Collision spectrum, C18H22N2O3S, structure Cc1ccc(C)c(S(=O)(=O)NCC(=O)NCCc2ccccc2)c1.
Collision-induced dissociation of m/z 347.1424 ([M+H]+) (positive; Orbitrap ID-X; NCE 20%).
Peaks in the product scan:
ABUNDANT (over 30%)	105.0697, 161.1072
LESS ABUNDANT (5 to 30%)	122.0963, 153.0367, 347.1423
LOW ABUNDANCE (up to 5%)	91.0540, 123.0803, 132.0807, 133.0759, 169.0319, 182.0636, 198.0584, 216.0691, 241.0643, 269.0505, 329.1320
